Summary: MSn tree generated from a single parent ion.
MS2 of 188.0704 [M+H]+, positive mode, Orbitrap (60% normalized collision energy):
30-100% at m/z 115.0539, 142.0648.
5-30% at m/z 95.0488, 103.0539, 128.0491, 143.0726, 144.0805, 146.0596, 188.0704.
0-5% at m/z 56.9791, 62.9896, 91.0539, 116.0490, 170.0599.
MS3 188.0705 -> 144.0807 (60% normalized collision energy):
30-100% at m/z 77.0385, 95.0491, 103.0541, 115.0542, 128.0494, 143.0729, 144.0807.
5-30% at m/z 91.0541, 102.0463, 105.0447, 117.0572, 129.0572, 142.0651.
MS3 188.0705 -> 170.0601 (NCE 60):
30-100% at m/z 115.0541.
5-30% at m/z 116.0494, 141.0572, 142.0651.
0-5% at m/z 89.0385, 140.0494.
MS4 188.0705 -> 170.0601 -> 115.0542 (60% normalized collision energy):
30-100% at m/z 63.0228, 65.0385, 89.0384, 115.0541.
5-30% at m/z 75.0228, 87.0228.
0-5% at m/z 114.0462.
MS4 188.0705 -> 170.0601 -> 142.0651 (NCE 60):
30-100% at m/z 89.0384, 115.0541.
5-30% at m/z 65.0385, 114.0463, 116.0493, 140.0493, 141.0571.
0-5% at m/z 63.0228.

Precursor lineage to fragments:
C11H10NO2+ -(CO2)-> C10H10N+
C11H10NO2+ -(H2O)-> C11H8NO+ -(C2HNO)-> C9H7+
C11H10NO2+ -(H2O)-> C11H8NO+ -(CO)-> C10H8N+
Empirical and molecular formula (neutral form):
C11H9NO2
Identify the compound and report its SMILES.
Cc1nc2ccccc2cc1C(=O)O
